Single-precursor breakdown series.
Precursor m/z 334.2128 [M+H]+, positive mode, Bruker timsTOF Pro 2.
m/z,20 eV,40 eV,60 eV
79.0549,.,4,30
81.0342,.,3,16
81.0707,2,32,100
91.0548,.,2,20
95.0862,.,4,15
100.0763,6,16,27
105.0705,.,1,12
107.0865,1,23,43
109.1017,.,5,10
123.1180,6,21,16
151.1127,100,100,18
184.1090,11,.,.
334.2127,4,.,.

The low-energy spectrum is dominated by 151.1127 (C10H15O+), the high-energy spectrum by 81.0707 (C6H9+).
What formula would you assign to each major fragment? 184.1090 C8H14N3O2+; 151.1127 C10H15O+; 123.1180 C9H15+; 109.1017 C8H13+; 107.0865 C8H11+; 105.0705 C8H9+; 100.0763 C5H10NO+; 95.0862 C7H11+. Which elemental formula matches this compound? C18H27N3O3. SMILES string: Cc1noc(C2C(C)OCCN2C(=O)C=C2CCC(C)(C)CC2)n1.
